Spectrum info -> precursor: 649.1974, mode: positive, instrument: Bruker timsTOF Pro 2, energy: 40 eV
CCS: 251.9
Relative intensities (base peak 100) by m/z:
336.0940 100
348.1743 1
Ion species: [2M+Na]+
Neutral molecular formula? C14H14F3N3O2
